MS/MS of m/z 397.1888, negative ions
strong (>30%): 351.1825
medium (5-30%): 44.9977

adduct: [M+HCOO]-
formula: C20H24N4O2
precursor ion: C21H25N4O4-
fragments: 351.1825 C20H23N4O2-
smiles: Cn1nc2c(c1CNC(=O)c1cccc(C(=O)NC3CC3)c1)CCCC2
instrument: Orbitrap ID-X
collision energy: NCE 20%
